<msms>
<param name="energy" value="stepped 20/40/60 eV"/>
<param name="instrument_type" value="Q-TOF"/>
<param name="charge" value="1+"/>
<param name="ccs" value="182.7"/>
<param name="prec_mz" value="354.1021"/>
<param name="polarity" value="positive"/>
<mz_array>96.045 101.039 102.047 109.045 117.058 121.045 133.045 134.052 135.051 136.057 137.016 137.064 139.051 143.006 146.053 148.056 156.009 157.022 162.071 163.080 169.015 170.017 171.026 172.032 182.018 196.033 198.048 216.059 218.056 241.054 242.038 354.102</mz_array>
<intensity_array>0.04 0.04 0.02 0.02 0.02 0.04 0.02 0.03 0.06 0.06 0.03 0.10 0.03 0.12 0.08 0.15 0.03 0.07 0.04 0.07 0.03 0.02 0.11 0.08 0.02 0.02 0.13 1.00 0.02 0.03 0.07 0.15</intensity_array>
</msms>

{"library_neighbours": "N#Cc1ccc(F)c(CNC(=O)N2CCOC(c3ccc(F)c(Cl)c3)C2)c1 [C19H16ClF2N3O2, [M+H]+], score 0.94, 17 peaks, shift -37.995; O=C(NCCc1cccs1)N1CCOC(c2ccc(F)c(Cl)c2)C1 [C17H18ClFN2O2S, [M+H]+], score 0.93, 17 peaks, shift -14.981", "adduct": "[M+H]+", "formula": "C16H17ClFN3O3", "precursor_ion": "C16H18ClFN3O3+", "fragments": "216.059 C10H12ClFNO+, 198.048 C10H10ClFN+, 148.056 C9H7FN+", "groups": "urea; benzene ring; morpholine; aryl fluoride; aryl chloride", "smiles": "Cc1cc(CNC(=O)N2CCOC(c3ccc(F)c(Cl)c3)C2)on1"}
